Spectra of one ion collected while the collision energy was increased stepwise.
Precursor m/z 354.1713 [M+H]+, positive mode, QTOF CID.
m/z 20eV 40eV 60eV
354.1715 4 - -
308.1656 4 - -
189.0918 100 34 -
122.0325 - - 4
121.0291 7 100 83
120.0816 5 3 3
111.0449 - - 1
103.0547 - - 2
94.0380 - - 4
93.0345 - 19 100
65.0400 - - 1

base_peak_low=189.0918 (C12H13O2+); base_peak_high=93.0345 (C6H5O+)
Formula	C21H23NO4
Smiles	N(C(=O)c1cccc(OC2CCCC2)c1)C(Cc1ccccc1)C(=O)O
